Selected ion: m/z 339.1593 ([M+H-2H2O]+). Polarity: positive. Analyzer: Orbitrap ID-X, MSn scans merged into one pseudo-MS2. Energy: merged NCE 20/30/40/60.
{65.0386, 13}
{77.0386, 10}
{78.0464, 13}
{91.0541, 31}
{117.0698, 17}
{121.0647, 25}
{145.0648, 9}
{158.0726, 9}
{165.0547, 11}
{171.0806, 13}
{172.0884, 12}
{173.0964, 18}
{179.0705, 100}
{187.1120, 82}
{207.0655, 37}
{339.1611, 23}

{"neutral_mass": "374.1729", "formula": "C21H26O6", "diagnostic_ions": "91.0541 = benzyl/tropylium, 77.0386 = phenyl", "smiles": "COc1cc(CCc2ccc(OCC(O)C(C)(C)O)cc2)cc2c1OCO2", "name": "1-[4-[2-(7-methoxy-1,3-benzodioxol-5-yl)ethyl]phenoxy]-3-methylbutane-2,3-diol"}
